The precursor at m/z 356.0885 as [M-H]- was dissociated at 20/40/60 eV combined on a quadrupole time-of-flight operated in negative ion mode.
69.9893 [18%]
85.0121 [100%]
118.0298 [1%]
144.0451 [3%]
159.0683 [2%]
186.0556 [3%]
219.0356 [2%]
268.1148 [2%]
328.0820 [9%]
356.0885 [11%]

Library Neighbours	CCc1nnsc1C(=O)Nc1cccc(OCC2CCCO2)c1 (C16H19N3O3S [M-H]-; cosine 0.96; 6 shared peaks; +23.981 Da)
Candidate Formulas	C18H16FN3O2S (+2.9 ppm), C14H16FN3O7 (-4.1 ppm), C10H12F5N7O2 (-4.2 ppm), C12H18ClF6NO2 (+7.7 ppm), C18H13F2N3O3 (+9.2 ppm); 102 CHNOPSFCl formulas within 10 ppm
Formula	C18H16FN3O2S
Groups	amide; benzene ring; aryl fluoride
Smiles	Fc1ccc(COc2cccc(NC(=O)c3snnc3CC)c2)cc1
